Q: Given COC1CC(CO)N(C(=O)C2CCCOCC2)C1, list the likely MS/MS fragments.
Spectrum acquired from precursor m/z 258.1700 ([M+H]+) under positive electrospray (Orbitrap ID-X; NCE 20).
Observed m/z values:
81.069 12 C6H9+
83.049 3 C5H7O+
99.080 3 C6H11O+
109.064 5 C7H9O+
114.091 44 C6H12NO+
127.075 24 C7H11O2+
132.102 77 C6H14NO2+
162.103 5
240.159 3 C13H22NO3+
258.170 100 C13H24NO4+
